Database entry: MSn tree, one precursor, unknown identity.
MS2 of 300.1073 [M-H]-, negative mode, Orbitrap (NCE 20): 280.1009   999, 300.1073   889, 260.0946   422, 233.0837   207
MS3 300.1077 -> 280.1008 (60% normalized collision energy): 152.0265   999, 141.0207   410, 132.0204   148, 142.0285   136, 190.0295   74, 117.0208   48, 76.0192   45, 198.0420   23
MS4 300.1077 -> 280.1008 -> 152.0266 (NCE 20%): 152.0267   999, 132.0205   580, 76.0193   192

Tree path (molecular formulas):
C12H13F3N5O- -(FH)-> C12H12F2N5O- -(C6H9FN2)-> C6H3FN3O-
Formula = C12H14F3N5O
Smiles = Cc1[nH]nc(C(F)(F)F)c1C(=O)Nc1cnn(C(C)C)c1
